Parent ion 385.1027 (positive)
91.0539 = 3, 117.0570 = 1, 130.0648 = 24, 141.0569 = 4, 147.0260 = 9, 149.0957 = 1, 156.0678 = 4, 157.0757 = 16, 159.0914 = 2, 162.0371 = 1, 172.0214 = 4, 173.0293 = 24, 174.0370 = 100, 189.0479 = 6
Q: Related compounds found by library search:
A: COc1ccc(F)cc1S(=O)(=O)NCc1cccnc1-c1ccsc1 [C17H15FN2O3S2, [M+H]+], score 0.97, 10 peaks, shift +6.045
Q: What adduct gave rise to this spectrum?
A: [M+H]+
Q: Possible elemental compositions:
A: C13H21ClF4O6 (-2.2 ppm), C20H20N2O2S2 (-3.1 ppm), C16H17FN2O8 (-3.8 ppm), C16H16N8S2 (+3.9 ppm), C31H12 (+4.0 ppm); 89 CHNOPSFCl formulas within 5 ppm
Q: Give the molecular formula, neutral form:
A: C20H20N2O2S2
Q: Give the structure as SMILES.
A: O=S(=O)(NCc1cccnc1-c1cccs1)c1ccc2c(c1)CCCC2
Q: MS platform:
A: Orbitrap ID-X
Q: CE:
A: NCE 60
